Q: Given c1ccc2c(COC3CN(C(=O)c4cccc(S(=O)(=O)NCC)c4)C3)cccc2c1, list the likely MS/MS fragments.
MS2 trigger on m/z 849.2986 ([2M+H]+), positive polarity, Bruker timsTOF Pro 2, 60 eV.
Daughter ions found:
141.0704 999 C11H9+
167.0858 47 C13H11+
179.0869 32 C14H11+
212.0386 73 C9H10NO3S+
Ion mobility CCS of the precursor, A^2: 277.9
